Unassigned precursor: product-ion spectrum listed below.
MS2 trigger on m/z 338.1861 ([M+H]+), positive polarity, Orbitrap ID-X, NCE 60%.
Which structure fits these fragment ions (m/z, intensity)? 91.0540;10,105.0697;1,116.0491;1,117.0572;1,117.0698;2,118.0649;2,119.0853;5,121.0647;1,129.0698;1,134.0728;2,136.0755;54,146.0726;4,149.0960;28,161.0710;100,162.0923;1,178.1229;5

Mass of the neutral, [M+H]+ basis: 338.1861 - 1.0073 = 337.1788 Da
Elemental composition C20H23N3O2 (-0.6 ppm, RDBE 11), picked from 14 formulas within 5 ppm.
Top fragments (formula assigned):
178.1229 C11H16NO+, loss of C9H8N2O
161.0710 C9H9N2O+, loss of C11H15NO
149.0960 C10H13O+, loss of C10H11N3O
146.0726 C10H10O+, loss of C10H14N3O
119.0853 C9H11+, loss of C11H13N3O2
91.0540 C7H7+, loss of C13H17N3O2; benzyl/tropylium
Bond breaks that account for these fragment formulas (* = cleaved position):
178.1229 *N1CCc2ccc(OC)cc2CC1
161.0710 *C(=O)Nc1ccc2c(n1)CCC2
Correct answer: c1cc2c(nc1NC(=O)N1CCc3ccc(OC)cc3CC1)CCC2 with formula C20H23N3O2
